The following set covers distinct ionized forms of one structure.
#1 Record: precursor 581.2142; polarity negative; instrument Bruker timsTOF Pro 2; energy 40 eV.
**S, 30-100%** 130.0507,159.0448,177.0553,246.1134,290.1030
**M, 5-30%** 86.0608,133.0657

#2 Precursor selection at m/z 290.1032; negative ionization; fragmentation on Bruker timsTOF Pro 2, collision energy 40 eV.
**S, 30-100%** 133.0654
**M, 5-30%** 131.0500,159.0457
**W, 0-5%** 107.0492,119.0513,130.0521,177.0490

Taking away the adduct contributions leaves 291.1107 from 581.2142 as [2M-H]-, 291.1105 from 290.1032 as [M-H]-.
Determine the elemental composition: C15H17NO5. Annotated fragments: from the [2M-H]- precursor, 290.1030 C15H16NO5-, 246.1134 C14H16NO3-, 159.0448 C10H7O2-, 133.0657 C9H9O-, 130.0507 C5H8NO3-. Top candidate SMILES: O=C(O)C1COCCN1C(=O)C1COc2ccccc2C1.
